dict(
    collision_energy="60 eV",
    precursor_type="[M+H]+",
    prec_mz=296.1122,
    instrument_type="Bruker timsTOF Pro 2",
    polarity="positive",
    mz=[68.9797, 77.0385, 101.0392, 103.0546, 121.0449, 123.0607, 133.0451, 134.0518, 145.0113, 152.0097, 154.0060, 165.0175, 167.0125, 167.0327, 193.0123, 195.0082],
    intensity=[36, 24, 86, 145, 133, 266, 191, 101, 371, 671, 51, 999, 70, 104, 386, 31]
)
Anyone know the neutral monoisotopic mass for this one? 295.1042. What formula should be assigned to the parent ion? C15H19FNO2S+. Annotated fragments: 193.0123 C10H6FOS+; 165.0175 C9H6FS+; 152.0097 C8H5FS+. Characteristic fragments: 77.0385 = phenyl. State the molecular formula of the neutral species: C15H18FNO2S. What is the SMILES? Cc1c(C(=O)NC(C)(C)CCO)sc2cccc(F)c12.
